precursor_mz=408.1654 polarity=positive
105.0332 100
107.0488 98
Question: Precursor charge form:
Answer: [M+NH4]+
Question: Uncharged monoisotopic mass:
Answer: 390.1315
Question: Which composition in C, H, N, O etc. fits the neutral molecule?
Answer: C20H22O8
Question: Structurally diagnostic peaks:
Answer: 105.0332 = benzoyl
Question: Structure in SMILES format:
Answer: c1ccc(C(=O)OCC2OC(Oc3ccccc3CO)C(O)C(O)C2O)cc1
Question: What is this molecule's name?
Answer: Populin
Question: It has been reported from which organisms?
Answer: Populus tremuloides, Populus tremula, Populus grandidentata, Populus alba
Question: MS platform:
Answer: Orbitrap ID-X
Question: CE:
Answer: 60% (normalized)
